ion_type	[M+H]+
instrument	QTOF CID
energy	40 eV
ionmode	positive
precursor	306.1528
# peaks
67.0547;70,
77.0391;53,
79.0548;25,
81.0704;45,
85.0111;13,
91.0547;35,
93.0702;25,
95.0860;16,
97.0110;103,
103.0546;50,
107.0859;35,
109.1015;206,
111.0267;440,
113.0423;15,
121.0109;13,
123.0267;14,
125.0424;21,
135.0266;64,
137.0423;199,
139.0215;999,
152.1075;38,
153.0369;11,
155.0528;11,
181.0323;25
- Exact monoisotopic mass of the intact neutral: 305.1449
- What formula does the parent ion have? C17H24NO2S+
- What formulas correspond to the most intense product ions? 139.0215 C7H7OS+; 137.0423 C8H9S+; 111.0267 C6H7S+; 109.1015 C8H13+; 97.0110 C5H5S+
- Calculated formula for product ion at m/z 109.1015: C8H13+
- Loss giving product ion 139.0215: C10H17NO
- Which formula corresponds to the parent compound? C17H23NO2S
- how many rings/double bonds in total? 7
- Can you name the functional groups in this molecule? amide; thiophene
- Top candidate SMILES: O=C(CC1OCCc2ccsc21)NCC1CCCC2CC12
